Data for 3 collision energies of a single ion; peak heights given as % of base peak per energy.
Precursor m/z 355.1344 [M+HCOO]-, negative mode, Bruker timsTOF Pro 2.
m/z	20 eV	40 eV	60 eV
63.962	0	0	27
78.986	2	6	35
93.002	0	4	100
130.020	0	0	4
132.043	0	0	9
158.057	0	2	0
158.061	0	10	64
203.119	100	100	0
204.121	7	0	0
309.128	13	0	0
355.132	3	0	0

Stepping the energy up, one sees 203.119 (C12H15N2O-) lose its lead to 93.002 (C2H5O2S-).
{"fragments": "309.128 C15H21N2O3S-, 203.119 C12H15N2O-, 158.061 C10H8NO-, 93.002 C2H5O2S-, 78.986 CH3O2S-, 63.962 O2S-", "formula": "C15H22N2O3S", "smiles": "CS(=O)(=O)CCNC(=O)NC(c1ccccc1)C1CCC1"}
